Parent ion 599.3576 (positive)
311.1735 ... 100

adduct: [2M+Na]+
formula: C17H24N2O2
fragments: 311.1735 C17H24N2NaO2+
instrument: Bruker timsTOF Pro 2
collision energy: 60 eV
ccs: 254.6
